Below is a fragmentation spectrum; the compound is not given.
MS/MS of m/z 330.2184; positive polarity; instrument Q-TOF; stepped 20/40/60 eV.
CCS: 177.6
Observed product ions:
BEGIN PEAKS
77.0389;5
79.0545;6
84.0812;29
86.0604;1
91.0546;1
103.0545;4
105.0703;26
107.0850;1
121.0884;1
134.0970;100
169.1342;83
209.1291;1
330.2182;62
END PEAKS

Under [M+H]+, neutral M equals 330.2184 - 1.0073 = 329.2111 Da.
Candidates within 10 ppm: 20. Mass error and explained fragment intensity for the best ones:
C16H28FN3O3 -1.1 ppm, 97%
C19H27N3O2 +2.4 ppm, 99%
C12H24FN9O +7.1 ppm, 99%
Result: C19H27N3O2 (+2.4 ppm, RDBE 8). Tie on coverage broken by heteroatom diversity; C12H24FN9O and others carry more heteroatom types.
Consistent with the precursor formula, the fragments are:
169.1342 C9H17N2O+, loss of C10H11NO
134.0970 C9H12N+, loss of C10H16N2O2
105.0703 C8H9+, loss of C11H19N3O2
84.0812 C5H10N+, loss of C14H18N2O2; tetrahydropyridinium (piperidine type)
79.0545 C6H7+, loss of C13H21N3O2
Structural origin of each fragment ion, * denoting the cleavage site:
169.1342 *N1CCCC(N2CCCC2=O)C1
134.0970 *CNc1c(C)cccc1C
105.0703 *c1c(C)cccc1C
84.0812 *C1CCCN(*)C1
Identification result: 1-(1-{2-[(2,6-dimethylphenyl)amino]acetyl}piperidin-3-yl)pyrrolidin-2-one (C19H27N3O2) with SMILES Cc1cccc(C)c1NCC(=O)N1CCCC(N2CCCC2=O)C1.
